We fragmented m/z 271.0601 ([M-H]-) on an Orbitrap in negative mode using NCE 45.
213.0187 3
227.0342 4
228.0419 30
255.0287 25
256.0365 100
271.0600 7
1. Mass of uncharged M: 272.0685
2. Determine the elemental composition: C15H12O5
3. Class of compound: Phenylpropanoids and polyketides / Coumarins and derivatives
4. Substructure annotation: phenol, methoxy, benzene ring
5. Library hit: Alternariol monomethyl ether
6. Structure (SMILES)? COc1cc(O)c2c(=O)oc3cc(O)cc(C)c3c2c1
7. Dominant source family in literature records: Pleosporaceae
